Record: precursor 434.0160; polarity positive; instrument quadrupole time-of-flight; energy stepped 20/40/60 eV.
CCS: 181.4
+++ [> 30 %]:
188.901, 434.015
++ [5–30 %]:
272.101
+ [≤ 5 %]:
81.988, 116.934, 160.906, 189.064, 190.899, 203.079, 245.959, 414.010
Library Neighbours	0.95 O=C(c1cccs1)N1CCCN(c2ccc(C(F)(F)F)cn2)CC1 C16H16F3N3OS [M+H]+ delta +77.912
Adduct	[M+H]+
Formula	C16H15BrF3N3OS
Fragments	414.010 C16H15BrF2N3OS+; 272.101 C12H13F3N3O+; 188.901 C5H2BrOS+; 160.906 C4H2BrS+
Neutral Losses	FH (hydrogen fluoride) to 414.010
Groups	amide, pyridine, thiophene, trifluoromethyl, aryl bromide
Smiles	O=C(c1ccc(Br)s1)N1CCCN(c2ccc(C(F)(F)F)cn2)CC1
